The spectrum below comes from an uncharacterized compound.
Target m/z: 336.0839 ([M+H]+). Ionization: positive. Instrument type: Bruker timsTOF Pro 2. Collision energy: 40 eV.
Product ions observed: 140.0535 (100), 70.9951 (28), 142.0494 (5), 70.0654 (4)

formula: C15H17N3O2S2
smiles: CC(C)c1nc(CN(c2ccc(C#N)cc2)S(C)(=O)=O)cs1
name: N-(4-cyanophenyl)-N-{[2-(propan-2-yl)-1,3-thiazol-4-yl]methyl}methanesulfonamide
